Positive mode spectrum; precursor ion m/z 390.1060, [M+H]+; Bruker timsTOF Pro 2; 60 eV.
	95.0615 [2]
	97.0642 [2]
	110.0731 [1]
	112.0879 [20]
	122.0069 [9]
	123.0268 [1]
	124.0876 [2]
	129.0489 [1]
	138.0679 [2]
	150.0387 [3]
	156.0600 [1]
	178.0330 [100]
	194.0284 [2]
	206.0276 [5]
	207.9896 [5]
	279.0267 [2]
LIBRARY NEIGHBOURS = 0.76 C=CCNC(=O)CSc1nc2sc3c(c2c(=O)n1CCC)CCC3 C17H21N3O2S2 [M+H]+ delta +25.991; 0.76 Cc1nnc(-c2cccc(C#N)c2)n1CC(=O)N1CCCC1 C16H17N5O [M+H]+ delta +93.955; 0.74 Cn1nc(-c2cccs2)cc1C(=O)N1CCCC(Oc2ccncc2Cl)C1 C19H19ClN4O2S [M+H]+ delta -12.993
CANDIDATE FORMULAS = C17H19N5O2S2 (+1.8 ppm), C15H26Cl2FNO3S (-1.9 ppm), C15H24N3O3PS2 (-2.4 ppm), C19H17F2N3O2S (-5.7 ppm); 155 CHNOPSFCl formulas within 10 ppm
FORMULA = C17H19N5O2S2
FRAGMENTS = 207.9896 C9H6NOS2+, 112.0879 C5H10N3+
SMILES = Cc1cc(NC(=O)CSc2nc3sc4c(c3c(=O)n2C)CCC4)n(C)n1
